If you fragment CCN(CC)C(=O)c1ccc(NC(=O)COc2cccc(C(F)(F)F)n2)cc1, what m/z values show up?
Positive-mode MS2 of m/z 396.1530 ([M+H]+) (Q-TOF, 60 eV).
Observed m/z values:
m_z=77.039 rel_int=4, m_z=78.034 rel_int=16, m_z=92.050 rel_int=7 assignment=C6H6N+, m_z=104.050 rel_int=13 assignment=C7H6N+, m_z=120.045 rel_int=24 assignment=C7H6NO+, m_z=126.015 rel_int=7 assignment=C6H2F2N+, m_z=128.031 rel_int=100 assignment=C6H4F2N+, m_z=132.045 rel_int=32 assignment=C8H6NO+, m_z=144.026 rel_int=4, m_z=146.022 rel_int=46 assignment=C6H3F3N+, m_z=148.037 rel_int=10 assignment=C6H5F3N+, m_z=160.040 rel_int=6 assignment=C9H6NO2+, m_z=176.032 rel_int=17 assignment=C7H5F3NO+
